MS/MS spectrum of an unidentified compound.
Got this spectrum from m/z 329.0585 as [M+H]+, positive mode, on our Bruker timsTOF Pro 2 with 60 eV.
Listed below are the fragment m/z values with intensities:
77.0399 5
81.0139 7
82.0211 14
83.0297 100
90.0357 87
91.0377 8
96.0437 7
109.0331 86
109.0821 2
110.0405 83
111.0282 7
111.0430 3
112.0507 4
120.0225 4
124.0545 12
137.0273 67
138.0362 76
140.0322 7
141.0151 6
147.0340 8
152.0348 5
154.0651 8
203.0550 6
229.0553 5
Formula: C11H12F4N2O3S
Smiles: CN(CC(F)(F)F)C(=O)c1ccc(F)c(NS(C)(=O)=O)c1
